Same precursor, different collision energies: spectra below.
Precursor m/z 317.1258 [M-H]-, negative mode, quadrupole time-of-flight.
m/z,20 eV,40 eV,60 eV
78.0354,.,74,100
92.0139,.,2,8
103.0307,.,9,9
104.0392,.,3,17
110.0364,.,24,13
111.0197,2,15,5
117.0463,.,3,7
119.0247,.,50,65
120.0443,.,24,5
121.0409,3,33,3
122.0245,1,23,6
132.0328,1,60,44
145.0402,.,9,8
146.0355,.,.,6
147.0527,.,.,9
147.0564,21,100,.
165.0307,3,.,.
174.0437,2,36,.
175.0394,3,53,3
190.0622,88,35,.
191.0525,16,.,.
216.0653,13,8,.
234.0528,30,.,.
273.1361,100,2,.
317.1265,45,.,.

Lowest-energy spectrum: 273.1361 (C14H17N4O2-) on top. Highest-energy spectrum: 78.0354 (C5H4N-) on top.
- Peak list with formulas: 273.1361 C14H17N4O2-; 174.0437 C9H6N2O2-; 147.0564 C8H7N2O-; 132.0328 C7H4N2O-; 122.0245 C6H4NO2-; 121.0409 C6H5N2O-; 120.0443 C7H6NO-; 119.0247 C6H3N2O-
- Elemental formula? C15H18N4O4
- Candidate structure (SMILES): CC(NC(=O)c1ccnc(C(=O)O)c1)c1nc(C(C)(C)C)no1
